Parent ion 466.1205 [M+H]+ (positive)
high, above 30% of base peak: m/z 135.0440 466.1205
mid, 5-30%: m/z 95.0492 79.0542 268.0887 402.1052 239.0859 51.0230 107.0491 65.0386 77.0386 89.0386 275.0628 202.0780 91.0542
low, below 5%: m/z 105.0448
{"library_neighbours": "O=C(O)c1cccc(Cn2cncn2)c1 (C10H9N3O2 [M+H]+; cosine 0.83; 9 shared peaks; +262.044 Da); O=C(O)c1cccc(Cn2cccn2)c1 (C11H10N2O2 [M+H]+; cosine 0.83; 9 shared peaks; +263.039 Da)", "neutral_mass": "465.1132", "candidate_formulas": "C29H20ClNO3 (+0.1 ppm), C15H19F3N7O5P (-1.1 ppm), C19H23N5O5S2 (-1.8 ppm); 166 CHNOPSFCl formulas within 5 ppm", "formula": "C29H20ClNO3", "fragments": "402.1052 C28H17ClN+, 135.0440 C8H7O2+, 107.0491 C7H7O+, 95.0492 C6H7O+, 79.0542 C6H7+", "smiles": "O=C(O)c1cccc(CN2C(=O)C(=C(c3ccccc3)c3ccc(Cl)cc3)c3ccccc32)c1", "instrument": "Orbitrap ID-X, MSn scans merged into one pseudo-MS2", "collision_energy": "stepped or merged NCE 20/40/45/60"}
